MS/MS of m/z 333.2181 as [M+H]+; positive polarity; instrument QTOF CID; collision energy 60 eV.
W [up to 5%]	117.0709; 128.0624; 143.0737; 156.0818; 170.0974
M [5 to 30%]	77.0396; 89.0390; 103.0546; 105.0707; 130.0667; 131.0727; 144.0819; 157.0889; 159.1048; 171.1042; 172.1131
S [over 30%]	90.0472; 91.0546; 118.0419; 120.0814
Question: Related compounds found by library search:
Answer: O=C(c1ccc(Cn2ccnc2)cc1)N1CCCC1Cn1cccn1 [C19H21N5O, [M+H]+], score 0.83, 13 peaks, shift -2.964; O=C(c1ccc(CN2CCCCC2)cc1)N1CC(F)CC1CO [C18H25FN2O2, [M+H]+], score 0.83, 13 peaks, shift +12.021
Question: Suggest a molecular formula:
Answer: C19H28N2O3
Question: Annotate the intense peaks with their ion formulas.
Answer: 118.0419 C8H6O+, 91.0546 C7H7+, 90.0472 C7H6+
Question: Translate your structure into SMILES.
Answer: CC1CN(Cc2ccc(C(=O)N3CCCC3CO)cc2)CC(C)O1
